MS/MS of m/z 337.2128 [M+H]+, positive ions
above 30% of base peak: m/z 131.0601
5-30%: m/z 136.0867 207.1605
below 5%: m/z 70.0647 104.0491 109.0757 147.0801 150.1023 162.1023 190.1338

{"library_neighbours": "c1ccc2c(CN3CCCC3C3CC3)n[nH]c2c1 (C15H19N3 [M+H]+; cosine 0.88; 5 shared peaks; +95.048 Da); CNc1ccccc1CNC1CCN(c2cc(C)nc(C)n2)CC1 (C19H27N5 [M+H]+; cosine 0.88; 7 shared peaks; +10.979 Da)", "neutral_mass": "336.2062", "formula": "C19H24N6", "fragments": "207.1605 C11H19N4+; 136.0867 C7H10N3+; 131.0601 C8H7N2+", "smiles": "CCc1cc(N2CCC(NCc3ccc4nc[nH]c4c3)CC2)ncn1", "instrument": "Orbitrap ID-X", "collision_energy": "NCE 60%"}
